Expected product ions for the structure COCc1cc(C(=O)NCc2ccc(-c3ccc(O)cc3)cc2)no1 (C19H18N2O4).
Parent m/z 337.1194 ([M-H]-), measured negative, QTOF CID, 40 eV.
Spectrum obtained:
[196.082, 34], [196.077, 95] = C13H10NO-, [112.041, 999] = C5H6NO2-, [97.018, 526] = C4H3NO2-
Ion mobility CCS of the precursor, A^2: 200.0
